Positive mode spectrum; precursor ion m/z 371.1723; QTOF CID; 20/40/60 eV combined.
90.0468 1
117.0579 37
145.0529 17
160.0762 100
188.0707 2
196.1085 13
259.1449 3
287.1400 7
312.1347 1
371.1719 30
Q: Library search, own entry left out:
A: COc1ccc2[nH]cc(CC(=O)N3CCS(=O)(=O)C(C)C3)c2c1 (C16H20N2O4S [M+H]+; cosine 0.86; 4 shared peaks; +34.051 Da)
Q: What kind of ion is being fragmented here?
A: [M+H]+
Q: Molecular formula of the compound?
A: C19H22N4O4
Q: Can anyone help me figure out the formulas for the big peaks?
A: 196.1085 C9H14N3O2+; 160.0762 C10H10NO+; 117.0579 C8H7N+
Q: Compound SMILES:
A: c1(C2CC(OC)CN2C(=O)Cn2ccc3cc(OC)ccc32)nnc(C)o1
Q: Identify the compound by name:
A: 2-(5-methoxy-1H-indol-1-yl)-1-[(2R,4R)-4-methoxy-2-(5-methyl-1,3,4-oxadiazol-2-yl)pyrrolidin-1-yl]ethan-1-one
